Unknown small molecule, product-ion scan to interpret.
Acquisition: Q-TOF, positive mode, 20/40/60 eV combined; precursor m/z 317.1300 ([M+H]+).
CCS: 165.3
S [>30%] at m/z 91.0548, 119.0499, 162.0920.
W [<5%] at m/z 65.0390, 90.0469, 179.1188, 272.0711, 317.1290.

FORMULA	C17H17FN2O3
SMILES	CN(C)C(=O)c1cccc(COc2cccc(F)c2C(N)=O)c1
